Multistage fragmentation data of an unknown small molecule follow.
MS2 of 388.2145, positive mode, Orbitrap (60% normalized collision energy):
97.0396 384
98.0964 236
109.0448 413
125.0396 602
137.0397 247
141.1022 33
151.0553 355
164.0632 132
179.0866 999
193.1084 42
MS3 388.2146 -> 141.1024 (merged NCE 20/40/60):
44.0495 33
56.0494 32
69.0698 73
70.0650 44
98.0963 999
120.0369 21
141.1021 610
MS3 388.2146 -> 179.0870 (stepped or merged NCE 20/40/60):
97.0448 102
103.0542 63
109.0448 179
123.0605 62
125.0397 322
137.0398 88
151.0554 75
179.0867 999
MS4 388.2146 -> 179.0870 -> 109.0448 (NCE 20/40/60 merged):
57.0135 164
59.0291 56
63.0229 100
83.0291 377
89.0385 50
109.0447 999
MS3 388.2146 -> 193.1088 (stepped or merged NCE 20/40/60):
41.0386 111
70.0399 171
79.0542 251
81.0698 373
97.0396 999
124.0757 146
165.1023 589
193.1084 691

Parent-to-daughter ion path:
C20H27FN5O2+ -(C13H14FN3O)-> C7H13N2O+
C20H27FN5O2+ -(C9H15N5O)-> C11H12FO+ -(C4H6O)-> C7H6F+
C20H27FN5O2+ -(C11H14FNO)-> C9H13N4O+
adduct	[M+H]+
formula	C20H26FN5O2
smiles	CC1(C)CC(NC(=O)N2CCC(Cn3ccnn3)CC2)c2ccc(F)cc2O1
